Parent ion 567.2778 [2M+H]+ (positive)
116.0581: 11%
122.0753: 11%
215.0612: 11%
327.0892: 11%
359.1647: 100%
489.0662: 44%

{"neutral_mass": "283.1354", "formula": "C13H21N3O2S", "precursor_ion": "C26H43N6O4S2+", "smiles": "CSC1(CNC(=O)Nc2cc(C(C)(C)C)on2)CC1", "instrument": "Bruker timsTOF Pro 2", "collision_energy": "40 eV", "ccs": "237.8"}
